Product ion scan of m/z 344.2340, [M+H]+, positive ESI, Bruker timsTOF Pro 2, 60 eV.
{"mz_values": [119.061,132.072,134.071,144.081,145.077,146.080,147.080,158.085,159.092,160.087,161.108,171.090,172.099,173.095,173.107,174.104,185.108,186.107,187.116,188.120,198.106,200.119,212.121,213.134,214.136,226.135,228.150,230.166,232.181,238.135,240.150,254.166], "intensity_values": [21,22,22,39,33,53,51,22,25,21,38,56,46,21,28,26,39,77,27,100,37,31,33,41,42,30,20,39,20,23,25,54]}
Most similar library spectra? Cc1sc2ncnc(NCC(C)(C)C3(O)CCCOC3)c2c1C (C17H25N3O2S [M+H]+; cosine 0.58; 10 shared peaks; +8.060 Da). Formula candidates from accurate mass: C17H30FN3O3 (-1.2 ppm), C11H31FN7O2P (+1.9 ppm), C20H29N3O2 (+2.2 ppm), C14H31F2N3O4 (-4.5 ppm), C18H28F3N3 (+9.3 ppm); 21 CHNOPSFCl formulas within 10 ppm. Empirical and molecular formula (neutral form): C20H29N3O2. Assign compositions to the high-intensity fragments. 254.166 C16H20N3+; 188.120 C11H14N3+; 172.099 C11H12N2+. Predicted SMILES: O=C(CC1CCCO1)Nc1c(N2CCCC2)cccc1N1CCCC1.
